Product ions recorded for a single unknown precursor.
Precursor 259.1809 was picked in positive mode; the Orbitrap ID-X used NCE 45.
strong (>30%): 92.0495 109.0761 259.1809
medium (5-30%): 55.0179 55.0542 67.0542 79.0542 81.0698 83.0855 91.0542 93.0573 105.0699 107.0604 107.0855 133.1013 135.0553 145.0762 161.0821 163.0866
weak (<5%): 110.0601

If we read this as [M+H]+, the neutral should be 259.1809 - 1.0073 = 258.1736 Da.
Mass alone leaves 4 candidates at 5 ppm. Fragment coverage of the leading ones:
C16H22N2O +1.6 ppm, 98%
C13H23FN2O2 -2.8 ppm, 59%
C14H27O2P -4.8 ppm, 26%
Highest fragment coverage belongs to C16H22N2O, which deviates by +1.6 ppm and has RDBE 7.
Working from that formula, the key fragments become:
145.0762 C9H9N2+, loss of C7H14O
109.0761 C6H9N2+, loss of C10H14O
92.0495 C6H6N+, loss of C10H17NO
91.0542 C7H7+, loss of C9H16N2O
81.0698 C6H9+, loss of C10H14N2O
67.0542 C5H7+, loss of C11H16N2O
55.0179 C3H3O+, loss of C13H20N2
Candidate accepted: O=C(NCc1cccnc1)C1CC1C1CCCCC1, C16H22N2O.
